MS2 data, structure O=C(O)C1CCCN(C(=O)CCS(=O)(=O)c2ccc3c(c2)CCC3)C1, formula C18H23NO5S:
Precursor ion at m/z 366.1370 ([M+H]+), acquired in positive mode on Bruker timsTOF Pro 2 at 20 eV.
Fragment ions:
112.0762  23 "C6H10NO+", 130.0868  15 "C6H12NO2+", 165.0375  38 "C9H9OS+", 166.0869  20 "C9H12NO2+", 184.0973  22 "C9H14NO3+"
237.0584  20 "C12H13O3S+", 320.1308  5 "C17H22NO3S+", 348.1268  16 "C18H22NO4S+", 366.1379  100 "C18H24NO5S+"
Ion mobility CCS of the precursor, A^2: 187.6
